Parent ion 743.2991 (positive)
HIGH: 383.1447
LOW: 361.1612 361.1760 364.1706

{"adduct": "[2M+Na]+", "formula": "C16H20N6O4", "instrument": "Bruker timsTOF Pro 2", "collision_energy": "20 eV", "ccs": "253.2"}
